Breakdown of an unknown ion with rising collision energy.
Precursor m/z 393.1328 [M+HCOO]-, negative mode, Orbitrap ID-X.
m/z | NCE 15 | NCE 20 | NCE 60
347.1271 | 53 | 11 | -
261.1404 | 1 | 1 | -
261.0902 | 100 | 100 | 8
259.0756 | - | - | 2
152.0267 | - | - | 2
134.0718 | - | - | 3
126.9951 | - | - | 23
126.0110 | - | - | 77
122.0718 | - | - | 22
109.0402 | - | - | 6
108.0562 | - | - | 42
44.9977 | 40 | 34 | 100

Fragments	347.1271 C17H20ClN4O2-, 126.9951 C6H4ClO-, 122.0718 C6H8N3-, 108.0562 C5H6N3-
Formula	C17H21ClN4O2
Smiles	Clc1ccc(OC(C)(C)C(=O)NCCNc2ccc(C)nn2)cc1
